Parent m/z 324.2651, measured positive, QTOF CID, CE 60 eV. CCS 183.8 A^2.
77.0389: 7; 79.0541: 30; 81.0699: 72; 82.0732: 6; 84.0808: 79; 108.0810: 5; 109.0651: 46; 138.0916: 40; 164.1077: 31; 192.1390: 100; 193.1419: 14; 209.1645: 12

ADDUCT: [M+H]+
NEUTRAL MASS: 323.2573
FORMULA: C18H33N3O2
RDBE: 4
NAME: 3-{2-[(2,6-dimethylmorpholin-4-yl)methyl]pyrrolidine-1-carbonyl}cyclohexan-1-amine
SMILES: C1CCC(CN2CC(C)OC(C)C2)N1C(=O)C1CCCC(N)C1
